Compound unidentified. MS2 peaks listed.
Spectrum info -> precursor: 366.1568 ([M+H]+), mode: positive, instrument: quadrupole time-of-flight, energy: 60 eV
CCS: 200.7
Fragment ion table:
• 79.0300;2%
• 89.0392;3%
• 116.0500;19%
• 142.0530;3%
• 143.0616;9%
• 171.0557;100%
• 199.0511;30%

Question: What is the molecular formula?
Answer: C19H19N5O3
Question: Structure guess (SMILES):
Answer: O=C(Nc1cnn(CC2CCCO2)c1)c1cccc(Oc2cnccn2)c1
